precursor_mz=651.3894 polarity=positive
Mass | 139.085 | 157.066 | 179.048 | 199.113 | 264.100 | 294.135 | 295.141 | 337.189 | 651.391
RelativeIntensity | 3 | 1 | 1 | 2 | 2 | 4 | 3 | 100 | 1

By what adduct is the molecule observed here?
[2M+Na]+
Neutral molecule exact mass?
314.1994
Which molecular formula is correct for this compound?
C19H26N2O2
Major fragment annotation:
337.189 C19H26N2NaO2+; 139.085 C5H12N2NaO+
Any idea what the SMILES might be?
CC(C)Oc1ccc2ccccc2c1CNC(=O)N(C)C(C)C
MS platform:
Bruker timsTOF Pro 2
Energy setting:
20/40/60 eV combined
CCS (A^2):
249.2
